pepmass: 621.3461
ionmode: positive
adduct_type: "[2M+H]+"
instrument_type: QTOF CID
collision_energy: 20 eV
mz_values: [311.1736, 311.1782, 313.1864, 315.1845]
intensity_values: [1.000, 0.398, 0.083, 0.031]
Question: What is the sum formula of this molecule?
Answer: C19H22N2O2
